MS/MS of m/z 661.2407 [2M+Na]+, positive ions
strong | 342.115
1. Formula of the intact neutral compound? C12H16F3N5O2
2. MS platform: Bruker timsTOF Pro 2
3. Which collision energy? 20 eV
4. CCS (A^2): 235.1
